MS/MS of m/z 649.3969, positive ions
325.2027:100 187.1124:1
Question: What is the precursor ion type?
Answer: [2M+H]+
Question: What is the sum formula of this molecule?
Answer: C19H24N4O
Question: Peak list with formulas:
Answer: 325.2027 C19H25N4O+
Question: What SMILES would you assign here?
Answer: Cc1nnc2n1CCN(C(=O)c1ccc(C3CCCCC3)cc1)C2
Question: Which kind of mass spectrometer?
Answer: Bruker timsTOF Pro 2
Question: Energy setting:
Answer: 40 eV
Question: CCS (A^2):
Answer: 270.5
